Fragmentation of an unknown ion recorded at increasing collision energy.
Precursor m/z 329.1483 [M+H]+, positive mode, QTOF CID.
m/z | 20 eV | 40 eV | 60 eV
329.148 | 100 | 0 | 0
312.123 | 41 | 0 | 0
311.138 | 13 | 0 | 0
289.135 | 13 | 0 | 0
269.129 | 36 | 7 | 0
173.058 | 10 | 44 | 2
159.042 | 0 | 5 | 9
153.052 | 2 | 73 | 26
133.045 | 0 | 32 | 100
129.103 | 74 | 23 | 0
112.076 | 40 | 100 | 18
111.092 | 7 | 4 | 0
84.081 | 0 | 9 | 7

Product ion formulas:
312.123 C16H17F3NO2+, 311.138 C16H18F3N2O+, 289.135 C16H18FN2O2+, 269.129 C16H17N2O2+, 173.058 C9H8F3+, 129.103 C6H13N2O+, 112.076 C6H10NO+
Determine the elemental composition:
C16H19F3N2O2
Structure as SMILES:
CC1NC(=O)CCC1NC(=O)CCc1ccccc1C(F)(F)F
